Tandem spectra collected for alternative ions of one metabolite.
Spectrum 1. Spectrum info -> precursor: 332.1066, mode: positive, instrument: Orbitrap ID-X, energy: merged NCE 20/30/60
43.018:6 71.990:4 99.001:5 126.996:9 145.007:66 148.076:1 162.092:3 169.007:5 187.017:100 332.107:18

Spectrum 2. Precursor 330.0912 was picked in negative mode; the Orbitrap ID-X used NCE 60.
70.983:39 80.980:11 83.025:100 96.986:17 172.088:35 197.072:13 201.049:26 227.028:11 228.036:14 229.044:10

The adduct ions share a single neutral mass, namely 331.0993 from 332.1066 as [M+H]+, 331.0985 from 330.0912 as [M-H]-.
Q: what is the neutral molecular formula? C16H17N3O3S. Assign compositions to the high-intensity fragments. from the [M+H]+ precursor, 169.007 C6H5N2O2S+, 126.996 C4H3N2OS+, 99.001 C3H3N2S+, 43.018 C2H3O+. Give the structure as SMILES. COc1cccc2c1N(C(=O)c1csc(NC(C)=O)n1)CCC2.
